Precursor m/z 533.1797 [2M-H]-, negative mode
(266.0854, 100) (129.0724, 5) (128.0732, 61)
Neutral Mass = 267.0929
Formula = C13H17NO3S
Fragments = 266.0854 C13H16NO3S-, 128.0732 C6H10NO2-
Smiles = CC(C(=O)N1CCC(C)(C(=O)O)C1)c1cccs1
Instrument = Bruker timsTOF Pro 2
Collision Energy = 40 eV
Ccs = 226.0
